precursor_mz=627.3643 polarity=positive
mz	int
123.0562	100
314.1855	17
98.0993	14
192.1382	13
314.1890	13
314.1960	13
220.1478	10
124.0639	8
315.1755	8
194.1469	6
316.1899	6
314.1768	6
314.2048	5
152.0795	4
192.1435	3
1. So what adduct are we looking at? [2M+H]+
2. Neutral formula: C18H23N3O2
3. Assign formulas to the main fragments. 314.1855 C18H24N3O2+; 192.1382 C12H18NO+; 123.0562 C6H7N2O+
4. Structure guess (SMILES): CCc1cc(C(=O)N2CCC(COc3ccccc3)CC2)[nH]n1
5. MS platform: Bruker timsTOF Pro 2
6. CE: 60 eV
7. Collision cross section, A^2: 273.4
